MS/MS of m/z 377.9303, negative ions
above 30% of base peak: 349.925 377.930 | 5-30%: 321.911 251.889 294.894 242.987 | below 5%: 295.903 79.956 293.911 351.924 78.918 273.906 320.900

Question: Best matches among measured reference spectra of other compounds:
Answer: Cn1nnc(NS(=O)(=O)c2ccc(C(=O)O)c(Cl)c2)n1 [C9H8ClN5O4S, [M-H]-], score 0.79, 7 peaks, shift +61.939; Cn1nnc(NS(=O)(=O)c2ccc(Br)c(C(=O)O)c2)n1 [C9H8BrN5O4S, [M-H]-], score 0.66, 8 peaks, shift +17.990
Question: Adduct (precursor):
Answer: [M-H]-
Question: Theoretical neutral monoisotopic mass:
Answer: 378.9386
Question: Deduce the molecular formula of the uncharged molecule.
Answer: C9H7BrFN5O4S
Question: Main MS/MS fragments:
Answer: 295.903 C7H4BrFNO4S-, 79.956 O3S-
Question: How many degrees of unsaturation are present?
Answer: 8
Question: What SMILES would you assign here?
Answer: Brc1cc(C(=O)O)c(F)c(S(=O)(=O)Nc2nnn(C)n2)c1
Question: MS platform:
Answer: Bruker timsTOF Pro 2
Question: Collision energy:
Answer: 20 eV
Question: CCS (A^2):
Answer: 176.8
